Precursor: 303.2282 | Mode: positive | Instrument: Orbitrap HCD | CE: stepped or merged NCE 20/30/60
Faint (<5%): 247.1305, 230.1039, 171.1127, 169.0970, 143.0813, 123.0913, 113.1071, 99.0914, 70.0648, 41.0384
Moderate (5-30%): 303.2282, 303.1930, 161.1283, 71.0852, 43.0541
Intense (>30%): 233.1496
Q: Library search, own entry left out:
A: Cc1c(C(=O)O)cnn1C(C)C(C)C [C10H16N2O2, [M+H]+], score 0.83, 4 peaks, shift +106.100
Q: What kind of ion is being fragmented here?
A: [M+H]+
Q: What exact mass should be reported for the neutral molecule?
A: 302.2206
Q: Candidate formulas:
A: C15H30N2O4 (+1.2 ppm), C16H26N6 (-3.2 ppm), C18H29F3 (-4.0 ppm)
Q: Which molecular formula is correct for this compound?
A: C15H30N2O4
Q: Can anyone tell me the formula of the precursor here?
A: C15H31N2O4+
Q: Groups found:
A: alcohol, tertiary amine, carbamate, piperazine
Q: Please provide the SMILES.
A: C1CN(CC(O)COC(C)(C)CC)CCN1C(=O)OCC
